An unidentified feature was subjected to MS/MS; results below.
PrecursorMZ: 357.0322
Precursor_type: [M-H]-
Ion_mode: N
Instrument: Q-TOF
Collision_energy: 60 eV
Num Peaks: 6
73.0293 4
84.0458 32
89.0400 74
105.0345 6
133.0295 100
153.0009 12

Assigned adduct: [M-H]-. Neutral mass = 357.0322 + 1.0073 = 358.0395 Da.
There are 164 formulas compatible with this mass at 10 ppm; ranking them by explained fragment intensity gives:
C11H10N4O10 -0.6 ppm, 100%
C14H15ClN2O5S +1.3 ppm, 100%
C20H7FN2O4 +1.4 ppm, 100%
C12H8F6N2O4 +1.8 ppm, 100%
In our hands C14H15ClN2O5S and C11H10N4O10 covered the product ions equally; we went with C14H15ClN2O5S (+1.3 ppm, RDBE 8).
Here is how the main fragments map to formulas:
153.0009 C7H5O2S-, loss of C7H9ClN2O3
133.0295 C8H5O2-, loss of C6H9ClN2O3S
105.0345 C7H5O-, loss of C7H9ClN2O4S
89.0400 C7H5-, loss of C7H9ClN2O5S
84.0458 C4H6NO-, loss of C10H8ClNO4S
Fragment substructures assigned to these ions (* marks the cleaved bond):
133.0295 *c1cc(*)c(C)c(C(=O)O)c1
84.0458 *c1onc(C)c1*
Final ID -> CCc1onc(C)c1NS(=O)(=O)c1cc(Cl)cc(C(=O)O)c1C | C14H15ClN2O5S
